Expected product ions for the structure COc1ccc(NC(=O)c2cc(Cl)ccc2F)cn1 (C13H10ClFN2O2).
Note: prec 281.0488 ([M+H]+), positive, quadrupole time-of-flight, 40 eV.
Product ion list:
```
156.9854=100%
249.0228=10%
186.0590=7%
128.9903=6%
194.0168=5%
281.0486=4%
111.0314=3%
266.0261=3%
126.0551=3%
156.0009=3%
109.0399=3%
94.0288=2%
221.0280=2%
```
CCS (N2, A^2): 160.3
